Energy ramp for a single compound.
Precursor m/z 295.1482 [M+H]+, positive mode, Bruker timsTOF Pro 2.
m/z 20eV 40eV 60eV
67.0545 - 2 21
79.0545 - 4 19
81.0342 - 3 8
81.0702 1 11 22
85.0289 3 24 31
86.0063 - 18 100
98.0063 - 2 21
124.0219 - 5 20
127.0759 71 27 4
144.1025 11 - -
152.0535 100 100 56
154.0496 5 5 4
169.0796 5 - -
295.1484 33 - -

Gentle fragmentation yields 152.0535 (C8H10NS+) as the main ion, while stronger fragmentation makes 86.0063 (C3H4NS+) the main ion.
Question: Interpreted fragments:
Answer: 152.0535 C8H10NS+; 144.1025 C7H14NO2+; 127.0759 C7H11O2+; 124.0219 C6H6NS+; 98.0063 C4H4NS+; 86.0063 C3H4NS+; 85.0289 C4H5O2+; 81.0702 C6H9+
Question: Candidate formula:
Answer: C15H22N2O2S
Question: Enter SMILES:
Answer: O=C(CCC1CCCO1)NC1(c2nccs2)CCCC1
Question: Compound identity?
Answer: 3-(oxolan-2-yl)-N-[1-(1,3-thiazol-2-yl)cyclopentyl]propanamide
